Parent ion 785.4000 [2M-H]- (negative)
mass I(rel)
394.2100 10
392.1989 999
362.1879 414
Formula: C23H27N3O3
Smiles: C1(CO)(c2ccccc2)CCCN(C(=O)CCCc2ccc3[nH]c(=O)[nH]c3c2)C1
Instrument: Bruker timsTOF Pro 2
Collision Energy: 40 eV
Ccs: 269.0
